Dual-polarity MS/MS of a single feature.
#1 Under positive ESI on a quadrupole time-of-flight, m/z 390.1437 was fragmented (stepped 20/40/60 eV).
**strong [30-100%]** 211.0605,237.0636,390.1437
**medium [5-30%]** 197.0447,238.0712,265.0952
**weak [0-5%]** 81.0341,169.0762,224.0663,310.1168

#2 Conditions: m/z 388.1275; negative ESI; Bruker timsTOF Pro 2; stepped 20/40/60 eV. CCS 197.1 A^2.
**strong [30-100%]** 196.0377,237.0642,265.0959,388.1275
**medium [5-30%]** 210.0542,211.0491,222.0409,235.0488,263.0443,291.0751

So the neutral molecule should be 389.1364 from 390.1437 as [M+H]+, 389.1348 from 388.1275 as [M-H]-.
Question: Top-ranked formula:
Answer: C20H18F3N3O2
Question: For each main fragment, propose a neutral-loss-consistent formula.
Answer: from the [M+H]+ precursor, 265.0952 C14H12F3N2+; 238.0712 C12H9F3N2+; 237.0636 C12H8F3N2+; 197.0447 C10H6F3N+; 169.0762 C11H9N2+
Question: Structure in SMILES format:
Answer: O=C(NCc1ccco1)C1CCCN1c1ccnc2cc(C(F)(F)F)ccc12
